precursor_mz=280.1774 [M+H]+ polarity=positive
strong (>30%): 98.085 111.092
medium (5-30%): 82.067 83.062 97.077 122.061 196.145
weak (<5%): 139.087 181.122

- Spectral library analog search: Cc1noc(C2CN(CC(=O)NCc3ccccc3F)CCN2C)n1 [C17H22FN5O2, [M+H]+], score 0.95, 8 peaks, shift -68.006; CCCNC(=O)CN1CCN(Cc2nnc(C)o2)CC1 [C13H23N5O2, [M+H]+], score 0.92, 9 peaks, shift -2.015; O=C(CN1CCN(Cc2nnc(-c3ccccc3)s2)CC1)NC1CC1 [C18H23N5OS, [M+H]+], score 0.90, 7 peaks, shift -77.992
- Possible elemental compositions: C10H22FN5O3 (-1.9 ppm), C13H21N5O2 (+2.1 ppm), C12H26ClN3O2 (-4.4 ppm), C12H25NO6 (+6.9 ppm); 8 CHNOPSFCl formulas within 10 ppm
- From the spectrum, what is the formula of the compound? C13H21N5O2
- Identify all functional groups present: amide, tertiary amine, piperazine
- So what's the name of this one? 2-{4-[(5-methyl-1,3,4-oxadiazol-2-yl)methyl]piperazin-1-yl}-N-(prop-2-en-1-yl)acetamide
- Which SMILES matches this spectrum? C(=C)CNC(=O)CN1CCN(Cc2nnc(C)o2)CC1
- MS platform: Bruker timsTOF Pro 2
- Energy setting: 40 eV
- Collision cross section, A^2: 169.5
